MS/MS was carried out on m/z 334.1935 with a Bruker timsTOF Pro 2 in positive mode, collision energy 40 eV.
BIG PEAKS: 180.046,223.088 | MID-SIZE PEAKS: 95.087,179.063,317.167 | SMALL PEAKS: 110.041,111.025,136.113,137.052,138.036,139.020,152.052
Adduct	[M+H]+
Neutral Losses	H3N (ammonia) to 317.167
Formula	C18H24FN3O2
Smiles	CC(=O)Nc1ccc(F)c(C(=O)N2CCNC3(CCCCC3)C2)c1
